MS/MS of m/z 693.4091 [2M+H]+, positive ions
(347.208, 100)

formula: C18H26N4O3
fragments: 347.208 C18H27N4O3+
instrument: Bruker timsTOF Pro 2
collision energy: 20 eV
ccs: 252.8
